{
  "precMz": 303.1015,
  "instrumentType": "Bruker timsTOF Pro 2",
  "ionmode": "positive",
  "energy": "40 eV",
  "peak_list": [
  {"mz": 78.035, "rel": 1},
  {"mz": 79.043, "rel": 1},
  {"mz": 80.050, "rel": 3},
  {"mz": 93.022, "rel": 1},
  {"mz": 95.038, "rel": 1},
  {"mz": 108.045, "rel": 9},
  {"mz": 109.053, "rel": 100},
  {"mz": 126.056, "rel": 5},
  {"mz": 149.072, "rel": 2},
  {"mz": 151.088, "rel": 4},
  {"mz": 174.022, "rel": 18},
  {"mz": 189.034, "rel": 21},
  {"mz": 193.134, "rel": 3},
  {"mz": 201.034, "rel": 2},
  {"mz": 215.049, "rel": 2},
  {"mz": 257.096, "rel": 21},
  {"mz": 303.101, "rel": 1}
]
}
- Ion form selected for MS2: [M+H]+
- Formulas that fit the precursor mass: C12H15F5O3 (+0.3 ppm), C12H18N2O5S (+1.9 ppm), C9H16F2N2O7 (+5.5 ppm), C11H19N4O2PS (-8.0 ppm), C11H21F2O3PS (+8.3 ppm); 56 CHNOPSFCl formulas within 10 ppm
- Determine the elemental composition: C12H18N2O5S
- What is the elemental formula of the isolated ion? C12H19N2O5S+
- Putative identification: (2S)-2-(5-methoxypyridine-3-sulfonamido)-4-methylpentanoic acid
- Canonical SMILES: O(C)c1cncc(S(=O)(=O)NC(CC(C)C)C(=O)O)c1
